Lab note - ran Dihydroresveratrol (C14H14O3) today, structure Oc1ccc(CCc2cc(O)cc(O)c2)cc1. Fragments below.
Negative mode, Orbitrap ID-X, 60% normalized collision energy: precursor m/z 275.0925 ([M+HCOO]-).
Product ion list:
MZ <- c(44.9977, 81.0339, 123.0445)
h <- c(100, 30, 33)
